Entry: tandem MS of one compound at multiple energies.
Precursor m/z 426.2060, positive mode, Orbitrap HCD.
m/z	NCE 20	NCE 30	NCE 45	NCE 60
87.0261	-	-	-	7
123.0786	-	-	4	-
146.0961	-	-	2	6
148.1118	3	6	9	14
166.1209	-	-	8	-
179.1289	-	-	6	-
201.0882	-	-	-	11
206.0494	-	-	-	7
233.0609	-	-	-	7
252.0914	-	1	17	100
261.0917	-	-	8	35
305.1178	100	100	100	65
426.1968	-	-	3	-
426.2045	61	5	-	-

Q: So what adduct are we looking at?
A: [M+H]+
Q: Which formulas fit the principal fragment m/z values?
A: 305.1178 C13H17N6OS+; 261.0917 C11H13N6S+; 201.0882 C9H9N6+; 148.1118 C10H14N+
Q: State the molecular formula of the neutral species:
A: C21H27N7OS
Q: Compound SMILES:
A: CCN(CCNC(=O)c1nc(N2CCSCC2)c2cnn(C)c2n1)c1ccccc1
Q: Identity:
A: N-{2-[ETHYL(PHENYL)AMINO]ETHYL}-1-METHYL-4-(THIOMORPHOLIN-4-YL)-1H-PYRAZOLO[3,4-D]PYRIMIDINE-6-CARBOXAMIDE
